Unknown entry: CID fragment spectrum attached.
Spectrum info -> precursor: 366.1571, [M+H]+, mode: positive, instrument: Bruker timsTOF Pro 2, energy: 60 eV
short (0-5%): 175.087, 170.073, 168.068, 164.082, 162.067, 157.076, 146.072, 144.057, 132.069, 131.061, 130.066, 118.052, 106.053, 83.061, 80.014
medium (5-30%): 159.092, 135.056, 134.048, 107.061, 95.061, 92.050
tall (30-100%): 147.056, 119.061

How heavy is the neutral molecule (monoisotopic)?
365.1488
Which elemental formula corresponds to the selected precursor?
C19H20N5O3+
Write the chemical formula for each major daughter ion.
159.092 C10H11N2+; 147.056 C8H7N2O+; 135.056 C7H7N2O+; 131.061 C8H7N2+; 119.061 C7H7N2+; 107.061 C6H7N2+; 95.061 C5H7N2+; 92.050 C6H6N+
What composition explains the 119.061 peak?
C7H7N2+
Loss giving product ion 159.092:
C9H9N3O3
What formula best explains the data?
C19H19N5O3
Unsaturation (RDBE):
13
Which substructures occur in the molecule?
amide, lactam, benzene ring, pyrazole
Proposed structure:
Cc1cnn(Cc2cc(C(=O)Nc3ccccc3N3CCCC3=O)no2)c1
Identify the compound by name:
5-[(4-methyl-1H-pyrazol-1-yl)methyl]-N-[2-(2-oxopyrrolidin-1-yl)phenyl]-1,2-oxazole-3-carboxamide
